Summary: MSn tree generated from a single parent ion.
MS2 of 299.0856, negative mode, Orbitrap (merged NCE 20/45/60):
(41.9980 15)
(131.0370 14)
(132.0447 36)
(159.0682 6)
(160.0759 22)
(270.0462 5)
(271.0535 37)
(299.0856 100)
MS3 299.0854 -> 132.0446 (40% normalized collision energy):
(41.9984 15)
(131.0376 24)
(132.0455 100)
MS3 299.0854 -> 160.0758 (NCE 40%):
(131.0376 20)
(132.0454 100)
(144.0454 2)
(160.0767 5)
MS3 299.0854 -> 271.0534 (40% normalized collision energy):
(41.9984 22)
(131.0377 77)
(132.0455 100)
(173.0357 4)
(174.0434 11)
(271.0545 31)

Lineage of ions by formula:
C16H15N2O2S- -(C8H9NOS)-> C8H6NO-
C16H15N2O2S- -(C6H5NOS)-> C10H10NO-
C16H15N2O2S- -(C2H4)-> C14H11N2O2S-
Q: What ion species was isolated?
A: [M-H]-
Q: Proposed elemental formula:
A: C16H16N2O2S
Q: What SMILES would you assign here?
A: CCN1C(=O)Cc2cc(C(=O)NCc3cccs3)ccc21
Q: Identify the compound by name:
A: 1-ETHYL-2-OXO-N-[(THIOPHEN-2-YL)METHYL]-2,3-DIHYDRO-1H-INDOLE-5-CARBOXAMIDE
